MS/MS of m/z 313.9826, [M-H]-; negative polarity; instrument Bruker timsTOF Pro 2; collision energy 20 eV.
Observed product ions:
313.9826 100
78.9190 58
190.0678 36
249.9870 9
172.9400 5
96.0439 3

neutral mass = 314.9906
formula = C12H11BrFNO3
smiles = O=C(O)C1CCCN1C(=O)c1cc(F)cc(Br)c1
